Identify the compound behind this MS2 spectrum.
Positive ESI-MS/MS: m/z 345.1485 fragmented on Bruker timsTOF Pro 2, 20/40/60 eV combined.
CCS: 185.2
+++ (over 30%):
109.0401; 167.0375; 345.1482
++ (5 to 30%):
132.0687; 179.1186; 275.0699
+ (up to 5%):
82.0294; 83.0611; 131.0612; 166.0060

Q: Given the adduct [M+H]+, what is the neutral mass? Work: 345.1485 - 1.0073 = 344.1412 Da.
Formula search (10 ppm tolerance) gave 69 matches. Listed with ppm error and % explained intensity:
C13H18F2N6O3 +1.1 ppm, 100%
C16H20N6OS -2.1 ppm, 100%
C18H21ClN4O +2.4 ppm, 100%
C17H21N4O2P +2.9 ppm, 100%
C16H17FN6O2 +4.4 ppm, 100%
Both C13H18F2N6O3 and C18H21ClN4O rationalize the MS/MS pattern to the same extent, and the correct formula is C18H21ClN4O (+2.4 ppm, RDBE 10).
Here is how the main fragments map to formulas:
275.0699 C13H12ClN4O+, loss of C5H10
179.1186 C10H15N2O+, loss of C8H7ClN2
167.0375 C8H8ClN2+, loss of C10H14N2O
132.0687 C8H8N2+, loss of C10H14ClN2O
109.0401 C5H5N2O+, loss of C13H17ClN2
Fragment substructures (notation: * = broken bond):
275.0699 *n1ncc(C(=O)Nc2ccc(Cl)cc2CC#N)c1C
179.1186 *C(=O)c1cnn(C(CC)CC)c1C
167.0375 *Nc1ccc(Cl)cc1CC#N
132.0687 *Nc1ccc(*)cc1CC#N
Top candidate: N-[4-chloro-2-(cyanomethyl)phenyl]-5-methyl-1-(pentan-3-yl)-1H-pyrazole-4-carboxamide, C18H21ClN4O, SMILES CCC(CC)n1ncc(C(=O)Nc2ccc(Cl)cc2CC#N)c1C
